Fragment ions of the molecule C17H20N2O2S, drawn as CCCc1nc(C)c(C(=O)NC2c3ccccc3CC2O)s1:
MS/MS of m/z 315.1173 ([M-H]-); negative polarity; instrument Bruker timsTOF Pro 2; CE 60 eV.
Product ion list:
146.061 | 0.13 (C9H8NO-)
144.045 | 0.12 (C9H6NO-)
130.042 | 0.42 (C9H6O-)
128.050 | 0.11 (C9H6N-)
116.050 | 0.15 (C8H6N-)
102.035 | 0.02 (C7H4N-)
70.997 | 1.00
CCS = 181.8
